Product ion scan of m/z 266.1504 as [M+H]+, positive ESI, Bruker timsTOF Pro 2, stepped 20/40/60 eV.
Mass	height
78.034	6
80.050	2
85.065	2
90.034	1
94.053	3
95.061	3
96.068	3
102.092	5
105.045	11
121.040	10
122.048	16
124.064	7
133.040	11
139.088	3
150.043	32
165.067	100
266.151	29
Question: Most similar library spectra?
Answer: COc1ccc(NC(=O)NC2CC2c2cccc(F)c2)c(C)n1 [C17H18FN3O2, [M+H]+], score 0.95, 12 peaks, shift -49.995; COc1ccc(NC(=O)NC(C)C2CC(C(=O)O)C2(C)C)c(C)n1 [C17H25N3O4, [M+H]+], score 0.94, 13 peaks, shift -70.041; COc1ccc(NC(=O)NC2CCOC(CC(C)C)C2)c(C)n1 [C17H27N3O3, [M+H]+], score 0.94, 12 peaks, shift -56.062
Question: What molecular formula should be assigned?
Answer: C13H19N3O3
Question: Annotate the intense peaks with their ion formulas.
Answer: 165.067 C8H9N2O2+; 150.043 C7H6N2O2+; 122.048 C6H6N2O+
Question: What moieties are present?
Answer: methoxy, urea, pyridine
Question: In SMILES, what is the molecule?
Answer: COc1ccc(NC(=O)NCC2CCCO2)c(C)n1
